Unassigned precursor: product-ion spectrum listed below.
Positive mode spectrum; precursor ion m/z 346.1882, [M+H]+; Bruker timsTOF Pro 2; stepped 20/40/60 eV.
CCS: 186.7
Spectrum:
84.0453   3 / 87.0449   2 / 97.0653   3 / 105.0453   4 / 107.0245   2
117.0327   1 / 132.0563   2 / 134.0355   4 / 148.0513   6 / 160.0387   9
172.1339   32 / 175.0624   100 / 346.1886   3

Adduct [M+H]+ -> M = 346.1882 - 1.0073 = 345.1809 Da
36 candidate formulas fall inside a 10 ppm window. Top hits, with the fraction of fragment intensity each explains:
C14H24FN5O4 -0.9 ppm, 94%
C17H23N5O3 +2.4 ppm, 100%
C13H27F3N3O2P +4.7 ppm, 93%
C12H24ClN9O +4.9 ppm, 91%
C11H24N9O2P +5.4 ppm, 100%
Equal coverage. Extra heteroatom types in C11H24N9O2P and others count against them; C17H23N5O3 stands (+2.4 ppm, RDBE 9).
How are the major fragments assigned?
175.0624 C8H7N4O+, loss of C9H17NO2
172.1339 C9H18NO2+, loss of C8H6N4O
105.0453 C6H5N2+, loss of C11H19N3O3
Substructure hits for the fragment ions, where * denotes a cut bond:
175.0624 *C(=O)Nc1ccnc2cc(C)nn12
172.1339 *N1CC(C)OC2(CCOCC2)C1
Verdict: Cc1cc2nccc(NC(=O)N3CC(C)OC4(CCOCC4)C3)n2n1 (formula C17H23N5O3).
